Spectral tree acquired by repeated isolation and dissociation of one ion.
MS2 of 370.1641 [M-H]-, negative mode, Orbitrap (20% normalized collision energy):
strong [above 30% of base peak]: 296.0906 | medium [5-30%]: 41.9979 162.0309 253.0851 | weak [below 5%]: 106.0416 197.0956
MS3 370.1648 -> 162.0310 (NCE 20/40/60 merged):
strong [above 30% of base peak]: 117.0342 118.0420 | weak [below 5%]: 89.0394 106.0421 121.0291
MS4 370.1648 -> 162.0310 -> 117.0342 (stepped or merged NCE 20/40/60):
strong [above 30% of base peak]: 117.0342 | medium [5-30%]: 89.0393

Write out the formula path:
C21H24NO5- -(C12H18NO2)-> C9H6O3- -(CHO2)-> C8H5O-
1. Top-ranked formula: C21H25NO5
2. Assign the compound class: Organic acids and derivatives > Carboxylic acids and derivatives > Amino acids, peptides, and analogues
3. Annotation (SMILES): CC(C)(C)OC(=O)NC(Cc1ccc(OCc2ccccc2)cc1)C(=O)O
4. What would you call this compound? Boc-Tyr(Bzl)-OH
